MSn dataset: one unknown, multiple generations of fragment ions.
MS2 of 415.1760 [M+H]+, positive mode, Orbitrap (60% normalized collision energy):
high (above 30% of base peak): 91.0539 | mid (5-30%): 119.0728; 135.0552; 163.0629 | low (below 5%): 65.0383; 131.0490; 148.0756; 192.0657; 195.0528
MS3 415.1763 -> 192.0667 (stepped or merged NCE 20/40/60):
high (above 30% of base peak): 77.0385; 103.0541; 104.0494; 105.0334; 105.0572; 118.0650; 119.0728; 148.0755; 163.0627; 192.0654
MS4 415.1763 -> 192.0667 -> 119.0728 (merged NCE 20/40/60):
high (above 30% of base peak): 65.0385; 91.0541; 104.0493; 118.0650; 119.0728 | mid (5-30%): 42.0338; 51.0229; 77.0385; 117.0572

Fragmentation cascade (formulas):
C24H23N4O3+ -(C14H13N3)-> C10H10NO3+ -(C2HO3)-> C8H9N+
Question: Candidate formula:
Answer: C24H22N4O3
Question: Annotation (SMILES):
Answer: CC(NC(=O)OCc1ccccc1)c1ccc(C(=O)Nc2ccnc3[nH]ccc23)cc1
